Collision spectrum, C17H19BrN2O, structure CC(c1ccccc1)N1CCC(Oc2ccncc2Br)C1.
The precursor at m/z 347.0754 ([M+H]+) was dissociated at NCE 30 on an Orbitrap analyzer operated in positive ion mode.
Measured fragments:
#mz	Relative intensity	ion
70.0649	24	C4H8N+
105.0696	100	C8H9+
173.9547	21	C5H5BrNO+
243.0126	32	C9H12BrN2O+
